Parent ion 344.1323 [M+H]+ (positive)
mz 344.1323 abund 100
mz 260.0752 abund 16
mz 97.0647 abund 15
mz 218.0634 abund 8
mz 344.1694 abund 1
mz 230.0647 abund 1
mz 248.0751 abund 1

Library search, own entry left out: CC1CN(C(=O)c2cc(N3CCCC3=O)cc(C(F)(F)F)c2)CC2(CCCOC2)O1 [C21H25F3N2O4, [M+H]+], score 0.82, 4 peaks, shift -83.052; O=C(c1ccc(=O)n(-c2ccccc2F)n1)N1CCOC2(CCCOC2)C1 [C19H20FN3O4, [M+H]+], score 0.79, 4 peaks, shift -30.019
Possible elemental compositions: C14H24F3NOS2 (-0.3 ppm), C9H17ClF3N9 (+0.8 ppm), C11H23ClFN5O2S (+1.5 ppm), C14H16F3N5O2 (-1.7 ppm); 31 CHNOPSFCl formulas within 5 ppm
Formula: C14H16F3N5O2
Note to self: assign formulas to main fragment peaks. 260.0752 C9H9F3N5O+, 97.0647 C6H9O+
What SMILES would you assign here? FC(F)(F)c1nc(N2CCOC3(CCCOC3)C2)c2[nH]cnc2n1
Instrument: Orbitrap ID-X
CE: NCE 20%
